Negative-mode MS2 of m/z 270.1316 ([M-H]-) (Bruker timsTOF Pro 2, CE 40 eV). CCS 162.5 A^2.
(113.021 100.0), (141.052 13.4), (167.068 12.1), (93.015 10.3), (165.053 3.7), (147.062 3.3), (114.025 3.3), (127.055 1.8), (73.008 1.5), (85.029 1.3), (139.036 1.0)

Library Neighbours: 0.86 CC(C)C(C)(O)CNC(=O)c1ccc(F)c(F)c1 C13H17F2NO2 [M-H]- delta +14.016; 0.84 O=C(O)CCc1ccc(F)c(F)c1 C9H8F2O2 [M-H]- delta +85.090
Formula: C14H19F2NO2
Fragments: 167.068 C10H9F2-, 165.053 C10H7F2-, 147.062 C10H8F-, 141.052 C8H7F2-, 113.021 C6H3F2-, 93.015 C6H2F-
Groups: amide; alcohol; benzene ring; aryl fluoride
Smiles: CC(CCc1ccc(F)c(F)c1)NC(=O)C(C)(C)O
